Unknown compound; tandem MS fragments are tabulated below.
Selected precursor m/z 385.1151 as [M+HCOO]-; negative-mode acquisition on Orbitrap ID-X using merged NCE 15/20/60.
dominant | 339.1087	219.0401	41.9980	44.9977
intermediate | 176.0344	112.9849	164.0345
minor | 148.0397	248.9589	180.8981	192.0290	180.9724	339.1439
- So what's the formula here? C17H16N4O4
- Which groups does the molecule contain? amide, benzene ring
- Structure, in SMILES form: c1ccc(-c2noc(CNC(=O)c3ccc4c(c3)OCO4)n2)n1CC
